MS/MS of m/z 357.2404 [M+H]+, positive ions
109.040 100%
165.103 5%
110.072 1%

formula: C19H28N6O
precursor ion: C19H29N6O+
fragments: 165.103 C9H13N2O+; 109.040 C5H5N2O+
rdbe: 9
groups: amide, piperidine, pyrazole
smiles: CCC(C)n1nc(C(=O)N2CCC(N(C)c3cccnn3)CC2)cc1C
instrument: Bruker timsTOF Pro 2
collision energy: 60 eV
ccs: 182.5
